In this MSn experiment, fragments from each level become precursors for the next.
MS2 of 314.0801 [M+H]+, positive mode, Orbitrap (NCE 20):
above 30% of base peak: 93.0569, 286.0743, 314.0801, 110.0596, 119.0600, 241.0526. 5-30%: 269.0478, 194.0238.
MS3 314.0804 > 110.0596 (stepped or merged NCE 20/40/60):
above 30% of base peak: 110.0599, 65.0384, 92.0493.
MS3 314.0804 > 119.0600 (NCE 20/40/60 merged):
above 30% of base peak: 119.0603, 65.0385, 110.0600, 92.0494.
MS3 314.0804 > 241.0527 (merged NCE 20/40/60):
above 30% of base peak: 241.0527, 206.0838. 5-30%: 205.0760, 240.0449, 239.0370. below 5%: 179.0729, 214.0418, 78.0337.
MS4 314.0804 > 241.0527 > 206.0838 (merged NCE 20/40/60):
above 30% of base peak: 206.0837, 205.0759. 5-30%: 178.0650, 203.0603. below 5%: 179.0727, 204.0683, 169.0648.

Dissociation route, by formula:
C15H13ClN5O+ -(C8H6ClN3O)-> C7H7N2+
FORMULA: C15H12ClN5O
SMILES: O=C(NCc1ccccn1)c1cn(-c2cccc(Cl)c2)nn1
